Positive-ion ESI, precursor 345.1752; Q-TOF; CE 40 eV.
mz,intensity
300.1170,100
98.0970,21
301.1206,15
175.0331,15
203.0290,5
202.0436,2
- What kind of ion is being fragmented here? [M+H]+
- Anyone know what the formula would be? C18H24N4OS
- Top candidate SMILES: CN(C)CC1CCCCN1C(=O)Cc1csc(-c2cccnc2)n1
- Compound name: 1-{2-[(dimethylamino)methyl]piperidin-1-yl}-2-[2-(pyridin-3-yl)-1,3-thiazol-4-yl]ethan-1-one
